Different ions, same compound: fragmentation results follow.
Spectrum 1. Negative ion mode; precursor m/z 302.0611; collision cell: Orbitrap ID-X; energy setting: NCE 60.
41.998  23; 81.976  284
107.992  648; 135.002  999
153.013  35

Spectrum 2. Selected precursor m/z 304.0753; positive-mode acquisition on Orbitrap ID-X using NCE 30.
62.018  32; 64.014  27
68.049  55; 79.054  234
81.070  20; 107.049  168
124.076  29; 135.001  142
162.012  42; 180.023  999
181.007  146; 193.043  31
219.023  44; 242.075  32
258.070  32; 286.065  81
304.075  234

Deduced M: 303.0684 from 302.0611 as [M-H]-; 303.0680 from 304.0753 as [M+H]+.
Formula: C14H13N3O3S
Fragments: from the [M+H]+ precursor, 286.065 C14H12N3O2S+; 180.023 C7H6N3OS+; 135.001 C6H3N2S+; 107.049 C7H7O+; 79.054 C6H7+
Smiles: O=C(O)C1CC2CCC1N2C(=O)c1ncnc2ccsc12
